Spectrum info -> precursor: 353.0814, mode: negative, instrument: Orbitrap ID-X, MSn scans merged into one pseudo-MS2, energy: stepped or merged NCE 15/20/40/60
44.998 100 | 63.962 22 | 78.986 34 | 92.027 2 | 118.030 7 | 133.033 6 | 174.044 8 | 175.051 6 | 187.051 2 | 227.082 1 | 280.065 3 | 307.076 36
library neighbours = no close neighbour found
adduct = [M+HCOO]-
neutral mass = 308.0831
formula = C14H16N2O4S
rdbe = 8
smiles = CS(=O)(=O)C1CCN(C(=O)Cc2noc3ccccc23)C1
